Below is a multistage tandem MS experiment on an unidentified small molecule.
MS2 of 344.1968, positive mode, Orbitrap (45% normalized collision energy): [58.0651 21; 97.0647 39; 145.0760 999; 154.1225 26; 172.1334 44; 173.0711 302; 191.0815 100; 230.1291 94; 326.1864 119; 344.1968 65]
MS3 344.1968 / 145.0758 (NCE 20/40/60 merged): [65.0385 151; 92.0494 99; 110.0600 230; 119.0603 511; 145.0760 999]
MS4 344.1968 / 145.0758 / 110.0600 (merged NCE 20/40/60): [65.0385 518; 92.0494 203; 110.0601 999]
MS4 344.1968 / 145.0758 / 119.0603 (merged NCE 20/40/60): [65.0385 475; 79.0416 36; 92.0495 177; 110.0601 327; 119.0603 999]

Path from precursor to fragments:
C19H26N3O3+, minus C10H17NO3 gives C9H9N2+, minus C2H2 gives C7H7N2+
- Note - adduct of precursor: [M+H]+
- State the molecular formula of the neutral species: C19H25N3O3
- Report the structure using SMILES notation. Cc1cccn2cc(CC(=O)N3CC(C)OC4(CCOCC4)C3)nc12
